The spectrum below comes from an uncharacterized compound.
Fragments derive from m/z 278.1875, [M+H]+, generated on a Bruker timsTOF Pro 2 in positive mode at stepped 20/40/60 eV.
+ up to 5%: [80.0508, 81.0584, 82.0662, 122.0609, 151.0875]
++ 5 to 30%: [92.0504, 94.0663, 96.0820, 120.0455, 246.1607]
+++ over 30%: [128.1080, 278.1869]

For [M+H]+ the neutral molecule weighs 278.1875 - 1.0073 = 277.1802.
Note: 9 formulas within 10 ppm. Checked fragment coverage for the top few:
C12H24FN3O3 +0.2 ppm, 69%
C15H23N3O2 +4.3 ppm, 100%
C8H20FN9O +9.9 ppm, 76%
Looks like C15H23N3O2 is the answer: fragments fit, +4.3 ppm, RDBE 6.
Observed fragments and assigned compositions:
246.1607 C14H20N3O+, loss of methanol (CH4O)
128.1080 C7H14NO+, loss of C8H10N2O
120.0455 C7H6NO+, loss of C8H18N2O
96.0820 C6H10N+, loss of C9H14N2O2
94.0663 C6H8N+, loss of C9H16N2O2
92.0504 C6H6N+, loss of C9H18N2O2
82.0662 C5H8N+, loss of C10H16N2O2
The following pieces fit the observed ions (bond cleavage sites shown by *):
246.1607 *C1CC(CN(C)C(=O)c2cncc(C)c2)N(C)C1
128.1080 *CC1CC(OC)CN1C
120.0455 *C(=O)c1cncc(C)c1
96.0820 *CC1CC(*)CN1C
It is N-{[(2S,4S)-4-methoxy-1-methylpyrrolidin-2-yl]methyl}-N,5-dimethylpyridine-3-carboxamide, C15H23N3O2; SMILES string COC1CC(CN(C)C(=O)c2cncc(C)c2)N(C)C1.
